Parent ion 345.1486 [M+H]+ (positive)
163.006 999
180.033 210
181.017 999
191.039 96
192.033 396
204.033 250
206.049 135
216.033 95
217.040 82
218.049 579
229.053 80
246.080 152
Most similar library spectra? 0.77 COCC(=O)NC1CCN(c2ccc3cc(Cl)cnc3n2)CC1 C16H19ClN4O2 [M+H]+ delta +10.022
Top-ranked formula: C18H21ClN4O
Fragmentation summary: 246.080 C13H13ClN3+, 218.049 C11H9ClN3+, 206.049 C10H9ClN3+, 204.033 C10H7ClN3+, 192.033 C9H7ClN3+, 191.039 C10H8ClN2+, 180.033 C8H7ClN3+, 163.006 C8H4ClN2+
Does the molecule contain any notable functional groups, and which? amide; pyridine; piperidine; aryl chloride
Annotation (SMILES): O=C(NCC1CC1)C1CCCN(c2ccc3cc(Cl)cnc3n2)C1
Which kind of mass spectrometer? Bruker timsTOF Pro 2
Energy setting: 60 eV
CCS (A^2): 183.7
